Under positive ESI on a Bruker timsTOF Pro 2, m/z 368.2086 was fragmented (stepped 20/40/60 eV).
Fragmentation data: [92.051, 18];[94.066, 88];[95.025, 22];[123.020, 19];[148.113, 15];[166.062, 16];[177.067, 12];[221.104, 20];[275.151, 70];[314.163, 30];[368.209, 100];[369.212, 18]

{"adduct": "[M+H]+", "neutral_mass": "367.2008", "formula": "C20H25N5O2", "rdbe": "11", "groups": "amide; tertiary amine; pyridine; piperazine", "smiles": "CC1CN(Cc2cccnc2)CCN1C(=O)c1cnc(OCC2CC2)cn1"}
